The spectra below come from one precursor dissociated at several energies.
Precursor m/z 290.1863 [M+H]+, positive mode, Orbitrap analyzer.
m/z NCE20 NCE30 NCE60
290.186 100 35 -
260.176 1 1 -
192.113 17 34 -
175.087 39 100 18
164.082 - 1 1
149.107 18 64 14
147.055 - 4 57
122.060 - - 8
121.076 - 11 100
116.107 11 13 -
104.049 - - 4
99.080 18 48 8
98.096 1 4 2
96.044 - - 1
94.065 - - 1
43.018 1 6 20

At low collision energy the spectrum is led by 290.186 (C16H24N3O2+); at high energy, 121.076 (C7H9N2+) takes over.
Formula	C16H23N3O2
Name	1-(5-cyclobutylpyridin-2-yl)-3-(2,3-dimethyloxolan-3-yl)urea
Smiles	CC1OCCC1(C)NC(=O)Nc1ccc(C2CCC2)cn1
